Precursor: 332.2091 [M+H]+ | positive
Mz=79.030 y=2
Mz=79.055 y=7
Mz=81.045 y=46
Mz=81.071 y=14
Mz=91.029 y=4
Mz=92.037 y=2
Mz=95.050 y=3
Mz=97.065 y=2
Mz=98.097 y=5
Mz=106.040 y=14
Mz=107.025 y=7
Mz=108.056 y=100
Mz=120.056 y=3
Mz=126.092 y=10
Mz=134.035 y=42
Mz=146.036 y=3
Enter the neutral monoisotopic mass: 331.2008. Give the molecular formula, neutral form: C17H25N5O2. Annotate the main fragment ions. 134.035 C6H4N3O+, 108.056 C5H6N3+, 106.040 C5H4N3+, 81.071 C6H9+, 81.045 C4H5N2+. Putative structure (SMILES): C1CCCC1(CNC(=O)Nc1cc(C#N)cn1C(C)(C)C)C(N)=O. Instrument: Bruker timsTOF Pro 2. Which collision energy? 60 eV. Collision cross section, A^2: 185.1.
